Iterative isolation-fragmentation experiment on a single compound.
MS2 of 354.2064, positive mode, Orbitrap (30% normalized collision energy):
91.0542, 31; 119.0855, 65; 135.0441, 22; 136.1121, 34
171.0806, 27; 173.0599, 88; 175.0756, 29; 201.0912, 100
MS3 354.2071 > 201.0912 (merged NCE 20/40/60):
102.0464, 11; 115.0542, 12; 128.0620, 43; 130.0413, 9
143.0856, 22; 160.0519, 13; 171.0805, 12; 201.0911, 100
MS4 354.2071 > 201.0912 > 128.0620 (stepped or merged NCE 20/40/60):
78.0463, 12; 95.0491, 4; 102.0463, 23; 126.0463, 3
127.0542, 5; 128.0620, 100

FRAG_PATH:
C22H28NO3+ -(C9H15NO)-> C13H13O2+ -(C3H5O2)-> C10H8+
What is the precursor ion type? [M+H]+. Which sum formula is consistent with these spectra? C22H27NO3. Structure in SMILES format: CC(CNCC1(c2ccc3c(c2)OCO3)CCOCC1)c1ccccc1.
